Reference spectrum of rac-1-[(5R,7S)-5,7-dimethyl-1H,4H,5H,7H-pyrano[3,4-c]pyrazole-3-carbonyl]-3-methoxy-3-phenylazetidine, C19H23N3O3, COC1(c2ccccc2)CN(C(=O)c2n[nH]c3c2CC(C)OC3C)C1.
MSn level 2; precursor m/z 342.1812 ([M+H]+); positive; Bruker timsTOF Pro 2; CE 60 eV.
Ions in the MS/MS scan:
67.020:33[C4H3O+] 77.040:85[C6H5+] 80.051:47[C5H6N+] 115.055:25[C9H7+] 117.058:77[C8H7N+] 132.081:24[C9H10N+] 135.056:999[C7H7N2O+] 179.082:131[C9H11N2O2+]
CCS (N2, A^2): 185.6
